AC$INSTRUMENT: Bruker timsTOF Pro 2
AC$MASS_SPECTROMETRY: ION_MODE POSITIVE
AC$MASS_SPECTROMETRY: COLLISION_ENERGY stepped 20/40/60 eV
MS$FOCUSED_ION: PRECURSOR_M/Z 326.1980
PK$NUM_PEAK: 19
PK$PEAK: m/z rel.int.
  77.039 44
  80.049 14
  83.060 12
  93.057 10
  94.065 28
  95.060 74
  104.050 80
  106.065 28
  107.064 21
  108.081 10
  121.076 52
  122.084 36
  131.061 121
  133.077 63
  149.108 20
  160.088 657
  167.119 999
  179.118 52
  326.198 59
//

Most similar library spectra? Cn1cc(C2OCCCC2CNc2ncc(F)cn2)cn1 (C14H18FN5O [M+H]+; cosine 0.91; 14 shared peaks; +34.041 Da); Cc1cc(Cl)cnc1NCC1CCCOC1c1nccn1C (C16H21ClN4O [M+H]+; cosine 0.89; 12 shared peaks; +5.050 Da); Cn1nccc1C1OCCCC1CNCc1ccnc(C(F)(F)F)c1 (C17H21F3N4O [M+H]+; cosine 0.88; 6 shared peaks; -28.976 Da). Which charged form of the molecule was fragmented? [M+H]+. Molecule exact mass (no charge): 325.1903. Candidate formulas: C18H23N5O (+1.4 ppm), C14H28FNO6 (+2.0 ppm), C12H25F2N5O3 (-5.6 ppm); 22 CHNOPSFCl formulas within 10 ppm. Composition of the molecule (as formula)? C18H23N5O. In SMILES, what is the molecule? O1CCCC(CNc2nc(C)cc(C)c2C#N)C1c1ccnn1C. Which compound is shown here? 4,6-dimethyl-2-({[(2R,3S)-2-(1-methyl-1H-pyrazol-5-yl)oxan-3-yl]methyl}amino)pyridine-3-carbonitrile.
